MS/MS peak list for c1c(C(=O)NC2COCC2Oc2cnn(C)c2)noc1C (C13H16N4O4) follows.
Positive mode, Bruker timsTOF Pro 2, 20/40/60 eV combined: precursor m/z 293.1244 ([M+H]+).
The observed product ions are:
82.0658	45
94.0655	82
99.0559	99
110.0241	549
111.0558	304
112.0764	93
121.0767	70
123.0557	76
127.0506	99
137.0715	138
139.0873	128
149.0716	269
165.0665	65
167.0822	999
179.0824	44
249.0989	81
275.1146	65
293.1250	416
CCS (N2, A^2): 165.4
